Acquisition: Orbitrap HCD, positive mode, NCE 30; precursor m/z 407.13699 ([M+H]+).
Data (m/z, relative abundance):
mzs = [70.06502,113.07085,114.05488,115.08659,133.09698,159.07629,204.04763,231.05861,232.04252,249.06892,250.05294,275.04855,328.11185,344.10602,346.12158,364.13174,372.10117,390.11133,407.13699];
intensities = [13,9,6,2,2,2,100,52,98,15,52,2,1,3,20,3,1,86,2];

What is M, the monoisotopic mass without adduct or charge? 406.1311
Which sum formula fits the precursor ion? C18H23N4O5S+
Write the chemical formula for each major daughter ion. 390.11133 C18H20N3O5S+, 346.12158 C17H20N3O3S+, 249.06892 C12H13N2O2S+, 232.04252 C12H10NO2S+, 231.05861 C12H11N2OS+, 204.04763 C11H10NOS+, 113.07085 C5H9N2O+, 70.06502 C4H8N+
The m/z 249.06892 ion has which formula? C12H13N2O2S+
Which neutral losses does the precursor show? H3N (ammonia) to 390.11133
Top-ranked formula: C18H22N4O5S
From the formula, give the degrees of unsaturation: 10
Does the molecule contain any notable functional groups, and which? carboxylic acid; amide; methoxy; urea; benzene ring; thiazole
Structure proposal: COc1ccccc1-c1nc(CC(=O)NC(CCCNC(N)=O)C(=O)O)cs1
